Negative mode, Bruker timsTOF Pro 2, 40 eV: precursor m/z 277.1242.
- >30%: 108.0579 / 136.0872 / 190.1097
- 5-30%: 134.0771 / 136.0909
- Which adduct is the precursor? [M-H]-
- Uncharged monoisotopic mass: 278.1314
- What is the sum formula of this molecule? C12H18N6S
- Canonical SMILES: n1c(CC)nsc1NCCc1nnc2n1CCCC2
